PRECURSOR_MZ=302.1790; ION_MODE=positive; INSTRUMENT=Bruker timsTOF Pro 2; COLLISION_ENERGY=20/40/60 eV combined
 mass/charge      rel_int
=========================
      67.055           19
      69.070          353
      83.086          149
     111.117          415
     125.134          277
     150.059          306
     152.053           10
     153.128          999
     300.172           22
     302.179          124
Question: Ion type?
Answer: [M+H]+
Question: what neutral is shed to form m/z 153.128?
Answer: C5H11NO2S
Question: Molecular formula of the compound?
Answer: C15H27NO3S
Question: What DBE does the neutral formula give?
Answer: 3
Question: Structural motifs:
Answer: amide, sulfone
Question: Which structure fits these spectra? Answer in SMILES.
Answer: CC1CN(C(=O)CC2CCCCC2(C)C)CCS1(=O)=O
